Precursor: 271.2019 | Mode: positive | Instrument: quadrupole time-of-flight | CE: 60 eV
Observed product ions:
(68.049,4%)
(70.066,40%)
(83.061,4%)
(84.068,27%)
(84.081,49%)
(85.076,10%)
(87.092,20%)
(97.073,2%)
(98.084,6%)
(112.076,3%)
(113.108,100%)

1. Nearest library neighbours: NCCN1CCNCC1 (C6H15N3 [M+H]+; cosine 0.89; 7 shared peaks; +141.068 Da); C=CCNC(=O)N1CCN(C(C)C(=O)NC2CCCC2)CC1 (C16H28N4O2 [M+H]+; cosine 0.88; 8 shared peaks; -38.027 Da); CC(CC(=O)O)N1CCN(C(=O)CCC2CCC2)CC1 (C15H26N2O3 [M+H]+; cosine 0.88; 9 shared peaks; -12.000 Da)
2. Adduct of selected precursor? [M+H]+
3. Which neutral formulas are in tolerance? C14H26N2O3 (+1.0 ppm), C7H23FN8O2 (+6.7 ppm), C12H23FN6 (-8.1 ppm), C14H26F4 (-9.0 ppm)
4. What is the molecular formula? C14H26N2O3
5. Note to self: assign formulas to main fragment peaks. 113.108 C6H13N2+; 87.092 C4H11N2+; 84.081 C5H10N+; 84.068 C4H8N2+; 70.066 C4H8N+
6. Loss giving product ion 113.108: C8H14O3
7. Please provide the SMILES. C(C(=O)N1CCN(C(C)CC(=O)O)CC1)C(C)CC
